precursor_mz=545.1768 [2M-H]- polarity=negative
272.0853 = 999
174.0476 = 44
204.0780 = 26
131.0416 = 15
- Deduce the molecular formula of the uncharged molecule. C11H13F2N3O3
- Major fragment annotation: 272.0853 C11H12F2N3O3-
- Deduced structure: FC(F)c1c(C(=O)NCC2(C(=O)O)CC2)cnn1C
- Instrument: Bruker timsTOF Pro 2
- Which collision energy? 40 eV
- CCS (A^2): 226.0
